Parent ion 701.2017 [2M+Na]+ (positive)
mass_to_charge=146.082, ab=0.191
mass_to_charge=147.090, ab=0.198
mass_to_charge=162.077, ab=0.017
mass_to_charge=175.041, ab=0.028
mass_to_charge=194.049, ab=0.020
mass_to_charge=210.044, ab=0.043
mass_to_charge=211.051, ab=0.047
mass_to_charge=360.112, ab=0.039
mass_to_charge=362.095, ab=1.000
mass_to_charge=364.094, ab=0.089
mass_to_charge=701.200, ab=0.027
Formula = C15H18FN3O3S
Precursor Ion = C30H36F2N6NaO6S2+
Groups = aniline nitrogen; sulfonamide; benzene ring; imidazole; aryl fluoride
Name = 4-{[1-(butan-2-yl)-1H-imidazol-4-yl]sulfonyl}-5-fluoro-3,4-dihydro-2H-1,4-benzoxazine
Smiles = CCC(C)n1cnc(S(=O)(=O)N2CCOc3cccc(F)c32)c1
Instrument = Bruker timsTOF Pro 2
Collision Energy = stepped 20/40/60 eV
Ccs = 254.5
